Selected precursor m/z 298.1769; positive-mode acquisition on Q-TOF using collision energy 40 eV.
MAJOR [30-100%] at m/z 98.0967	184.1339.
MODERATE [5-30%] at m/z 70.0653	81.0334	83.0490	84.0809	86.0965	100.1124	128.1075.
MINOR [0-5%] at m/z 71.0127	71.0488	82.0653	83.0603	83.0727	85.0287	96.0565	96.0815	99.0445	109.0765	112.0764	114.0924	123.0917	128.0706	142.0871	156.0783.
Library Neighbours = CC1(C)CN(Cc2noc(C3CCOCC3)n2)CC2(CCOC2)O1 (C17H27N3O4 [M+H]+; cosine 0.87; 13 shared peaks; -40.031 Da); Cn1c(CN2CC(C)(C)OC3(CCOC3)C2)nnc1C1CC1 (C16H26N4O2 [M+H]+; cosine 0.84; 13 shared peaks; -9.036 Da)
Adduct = [M+H]+
Neutral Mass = 297.1689
Formula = C14H23N3O4
Fragments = 184.1339 C10H18NO2+, 128.1075 C7H14NO+, 100.1124 C6H14N+, 98.0967 C6H12N+, 84.0809 C5H10N+
Rdbe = 5
Groups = methoxy, tertiary amine, morpholine
Smiles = C1CC2(CO1)CN(Cc1noc(COC)n1)CC(C)(C)O2
